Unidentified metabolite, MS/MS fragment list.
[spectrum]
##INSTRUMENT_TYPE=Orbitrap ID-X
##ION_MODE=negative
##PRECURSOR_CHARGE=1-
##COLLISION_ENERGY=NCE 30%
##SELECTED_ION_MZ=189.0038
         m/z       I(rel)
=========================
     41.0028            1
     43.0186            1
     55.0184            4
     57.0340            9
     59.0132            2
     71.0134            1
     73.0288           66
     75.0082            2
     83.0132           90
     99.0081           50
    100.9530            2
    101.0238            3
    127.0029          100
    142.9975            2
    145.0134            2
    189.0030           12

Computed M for [M-H]-: 189.0038 + 1.0073 = 190.0111
A 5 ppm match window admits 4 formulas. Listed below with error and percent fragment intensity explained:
C4H8F2O4S -0.3 ppm, 58%
C7H5ClF2N2 +0.8 ppm, 0%
C6H6O7 -1.5 ppm, 99%
C5HF3N4O +4.4 ppm, 0%
C6H6O7 accounts for the largest share of fragment intensity and is selected (-1.5 ppm, RDBE 4).
Assigned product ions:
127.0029 C5H3O4-, loss of CH2O3
99.0081 C4H3O3-, loss of C2H2O4
83.0132 C4H3O2-, loss of C2H2O5
73.0288 C3H5O2-, loss of C3O5
57.0340 C3H5O-, loss of C3O6
55.0184 C3H3O-, loss of C3H2O6
Give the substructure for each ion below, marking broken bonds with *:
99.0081 *C1OC(=O)CC1(*)O
Pathway, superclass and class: Amino acids and Peptides > Small peptides
Occurrence, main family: Clusiaceae
Structure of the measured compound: Garcinia lactone, C6H6O7, O=C1CC(O)(C(=O)O)C(C(=O)O)O1.
WARNING: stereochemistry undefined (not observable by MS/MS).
